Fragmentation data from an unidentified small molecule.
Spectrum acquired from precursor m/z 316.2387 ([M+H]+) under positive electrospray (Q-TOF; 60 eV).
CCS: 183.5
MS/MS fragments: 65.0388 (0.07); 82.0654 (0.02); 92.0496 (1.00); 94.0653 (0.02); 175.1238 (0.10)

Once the [M+H]+ adduct is accounted for, M = 316.2387 - 1.0073 = 315.2314 Da.
Even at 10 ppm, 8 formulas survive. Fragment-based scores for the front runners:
C19H29N3O +1.1 ppm, 100%
C16H30FN3O2 -2.5 ppm, 17%
C17H34NO2P -4.1 ppm, 17%
C18H34ClNO -4.7 ppm, 10%
C12H26FN9 +6.0 ppm, 92%
Fragment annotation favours C19H29N3O, with a +1.1 ppm error and RDBE of 7.
Which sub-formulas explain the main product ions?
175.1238 C11H15N2+, loss of C8H15NO
92.0496 C6H6N+, loss of C13H24N2O
65.0388 C5H5+, loss of C14H25N3O
Fragment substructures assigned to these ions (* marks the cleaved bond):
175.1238 *C1CCCCN1Cc1cccnc1
92.0496 *Cc1cccnc1
The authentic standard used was N-[(1-ethylcyclobutyl)methyl]-1-[(pyridin-3-yl)methyl]piperidine-2-carboxamide, C19H29N3O, SMILES CCC1(CNC(=O)C2CCCCN2Cc2cccnc2)CCC1.
